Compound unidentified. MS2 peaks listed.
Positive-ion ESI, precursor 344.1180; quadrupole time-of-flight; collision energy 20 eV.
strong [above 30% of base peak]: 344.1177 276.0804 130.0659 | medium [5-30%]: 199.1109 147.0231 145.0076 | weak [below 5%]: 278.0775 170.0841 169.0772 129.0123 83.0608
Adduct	[M+H]+
Formula	C16H17N5O2S
Smiles	Cn1cc(S(=O)(=O)N2CC(n3ccnc3)Cc3ccccc32)cn1
